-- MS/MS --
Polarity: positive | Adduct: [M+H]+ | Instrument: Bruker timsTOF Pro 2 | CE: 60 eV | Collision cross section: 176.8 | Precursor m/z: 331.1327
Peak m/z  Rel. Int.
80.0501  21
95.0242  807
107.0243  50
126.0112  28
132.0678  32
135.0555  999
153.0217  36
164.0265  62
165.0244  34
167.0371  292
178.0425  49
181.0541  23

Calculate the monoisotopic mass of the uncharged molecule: 330.1247
Based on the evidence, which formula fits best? C17H19ClN4O
Any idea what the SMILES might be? CN1CCCN(C(=O)c2cnn(C3CC3)c2)c2cc(Cl)ccc21
